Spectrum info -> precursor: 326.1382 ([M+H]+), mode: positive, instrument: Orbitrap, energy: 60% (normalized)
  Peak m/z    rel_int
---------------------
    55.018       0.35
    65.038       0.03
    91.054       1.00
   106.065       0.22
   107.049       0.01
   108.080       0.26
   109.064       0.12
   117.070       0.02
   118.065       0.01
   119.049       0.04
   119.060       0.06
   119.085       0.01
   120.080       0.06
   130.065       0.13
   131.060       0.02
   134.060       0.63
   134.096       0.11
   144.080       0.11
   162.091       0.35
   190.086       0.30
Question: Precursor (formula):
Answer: C19H20NO4+
Question: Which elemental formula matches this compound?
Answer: C19H19NO4
Question: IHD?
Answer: 11
Question: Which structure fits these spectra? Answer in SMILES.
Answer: Cc1ccccc1NC(=O)CCC(=O)OCC(=O)c1ccccc1
